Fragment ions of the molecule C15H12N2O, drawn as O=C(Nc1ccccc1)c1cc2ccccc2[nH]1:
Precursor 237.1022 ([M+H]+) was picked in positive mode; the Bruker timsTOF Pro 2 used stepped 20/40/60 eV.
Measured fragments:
strong (>30%): 89.0386 118.0657 [C8H8N+] 144.0451 [C9H6NO+]
medium (5-30%): 77.0388 [C6H5+] 91.0548 92.0499 [C6H6N+] 94.0654 [C6H8N+] 116.0500 [C8H6N+] 120.0449 [C7H6NO+] 237.1029 [C15H13N2O+]
weak (<5%): 65.0391
Ion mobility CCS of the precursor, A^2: 153.4
